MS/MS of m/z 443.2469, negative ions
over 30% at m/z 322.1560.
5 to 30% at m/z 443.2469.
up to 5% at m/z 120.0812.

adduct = [M-H]-
formula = C27H32N4O2
fragments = 322.1560 C19H20N3O2-
rdbe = 14
smiles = Cc1ccc(NC(=O)Cn2c(C(C)C)nc3c(c2=O)CN(Cc2ccccc2)CC3)cc1C
instrument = Orbitrap ID-X
collision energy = 20% (normalized)
